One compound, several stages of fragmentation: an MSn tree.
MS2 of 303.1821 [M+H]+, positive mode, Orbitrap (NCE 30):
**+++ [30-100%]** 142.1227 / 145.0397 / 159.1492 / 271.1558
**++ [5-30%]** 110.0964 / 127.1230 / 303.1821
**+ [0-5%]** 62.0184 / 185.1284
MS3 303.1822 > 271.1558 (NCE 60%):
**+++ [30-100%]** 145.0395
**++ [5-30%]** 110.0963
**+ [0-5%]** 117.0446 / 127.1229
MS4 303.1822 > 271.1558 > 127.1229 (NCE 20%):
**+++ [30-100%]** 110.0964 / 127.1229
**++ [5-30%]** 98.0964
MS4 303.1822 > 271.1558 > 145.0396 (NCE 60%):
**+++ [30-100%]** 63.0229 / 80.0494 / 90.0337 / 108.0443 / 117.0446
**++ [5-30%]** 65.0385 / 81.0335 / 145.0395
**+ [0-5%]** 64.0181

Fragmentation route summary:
C16H23N4O2+ -(CH4O)-> C15H19N4O+ -(C8H4N2O)-> C7H15N2+
C16H23N4O2+ -(CH4O)-> C15H19N4O+ -(C7H14N2)-> C8H5N2O+
Question: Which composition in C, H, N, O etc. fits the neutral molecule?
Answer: C16H22N4O2
Question: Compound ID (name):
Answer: N-{[4-(methoxymethyl)piperidin-4-yl]methyl}-1H-pyrrolo[2,3-b]pyridine-3-carboxamide
Question: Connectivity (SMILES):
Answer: COCC1(CNC(=O)c2c[nH]c3ncccc23)CCNCC1
